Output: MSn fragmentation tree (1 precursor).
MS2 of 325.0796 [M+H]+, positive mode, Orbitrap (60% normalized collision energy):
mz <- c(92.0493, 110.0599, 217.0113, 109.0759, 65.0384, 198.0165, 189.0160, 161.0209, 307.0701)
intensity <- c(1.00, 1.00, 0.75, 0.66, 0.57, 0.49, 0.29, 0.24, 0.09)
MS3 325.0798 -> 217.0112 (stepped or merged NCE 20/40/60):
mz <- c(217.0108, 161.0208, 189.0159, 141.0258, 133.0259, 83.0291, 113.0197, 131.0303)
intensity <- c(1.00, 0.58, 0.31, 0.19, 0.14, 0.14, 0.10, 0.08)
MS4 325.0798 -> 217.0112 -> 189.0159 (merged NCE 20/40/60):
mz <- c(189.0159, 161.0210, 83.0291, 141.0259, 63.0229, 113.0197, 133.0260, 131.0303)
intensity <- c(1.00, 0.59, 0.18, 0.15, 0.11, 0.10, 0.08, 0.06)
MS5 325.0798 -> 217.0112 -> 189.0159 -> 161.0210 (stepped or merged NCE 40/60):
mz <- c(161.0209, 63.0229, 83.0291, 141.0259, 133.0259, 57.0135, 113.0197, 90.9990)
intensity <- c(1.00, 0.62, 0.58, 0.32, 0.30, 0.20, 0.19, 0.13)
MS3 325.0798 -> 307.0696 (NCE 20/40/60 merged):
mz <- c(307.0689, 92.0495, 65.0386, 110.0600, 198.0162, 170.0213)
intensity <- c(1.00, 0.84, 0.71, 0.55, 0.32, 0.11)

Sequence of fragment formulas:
C15H12F3N2O3+ -(C6H8N2)-> C9H4F3O3+ -(CO)-> C8H4F3O2+ -(CO)-> C7H4F3O+
C15H12F3N2O3+ -(H2O)-> C15H10F3N2O2+
1. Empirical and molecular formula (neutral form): C15H11F3N2O3
2. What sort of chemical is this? Benzene and substituted derivatives / Trifluoromethylbenzenes
3. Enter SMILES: Cc1cccc(NC(=O)c2ccc(C(F)(F)F)cc2C(=O)O)n1
